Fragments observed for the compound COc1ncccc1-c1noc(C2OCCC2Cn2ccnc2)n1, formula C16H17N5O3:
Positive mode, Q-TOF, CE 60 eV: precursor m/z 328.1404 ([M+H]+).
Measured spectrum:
mass | I(rel)
---: | ---:
78.034 | 100
80.049 | 16
91.029 | 14
92.037 | 14
93.044 | 8
105.045 | 15
119.048 | 11
120.032 | 24
132.056 | 15
135.043 | 31
161.022 | 23
162.067 | 13
CCS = 170.9
